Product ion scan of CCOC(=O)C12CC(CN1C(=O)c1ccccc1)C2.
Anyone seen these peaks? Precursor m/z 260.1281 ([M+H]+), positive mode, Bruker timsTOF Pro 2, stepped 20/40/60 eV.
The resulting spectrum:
105.0340	100
214.0872	90
77.0394	59
260.1286	4
145.0656	4
186.0921	3
